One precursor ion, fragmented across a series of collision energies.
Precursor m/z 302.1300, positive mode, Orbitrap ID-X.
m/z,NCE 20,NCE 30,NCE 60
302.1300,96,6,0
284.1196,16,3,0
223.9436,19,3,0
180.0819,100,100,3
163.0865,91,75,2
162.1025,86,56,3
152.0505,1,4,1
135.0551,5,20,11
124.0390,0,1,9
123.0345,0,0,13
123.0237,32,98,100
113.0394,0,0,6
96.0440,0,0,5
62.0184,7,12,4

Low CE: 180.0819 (C10H11FNO+) most intense. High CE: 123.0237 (C7H4FO+) most intense.
Adduct	[M+H]+
Formula	C16H16FN3O2
Smiles	Fc1ccc(C(=O)NCCCNC(=O)c2ccccn2)cc1
Name	N-{3-[(4-fluorobenzoyl)amino]propyl}-2-pyridinecarboxamide
